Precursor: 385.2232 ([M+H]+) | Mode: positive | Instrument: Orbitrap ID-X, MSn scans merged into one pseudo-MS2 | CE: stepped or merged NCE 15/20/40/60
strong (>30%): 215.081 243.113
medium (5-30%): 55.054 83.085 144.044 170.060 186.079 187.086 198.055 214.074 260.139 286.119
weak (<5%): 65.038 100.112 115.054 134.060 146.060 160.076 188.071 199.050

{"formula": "C21H28N4O3", "smiles": "N(CCn1nc(-c2ccc(OCC)cc2)ccc1=O)C(=O)NC1CCCCC1"}
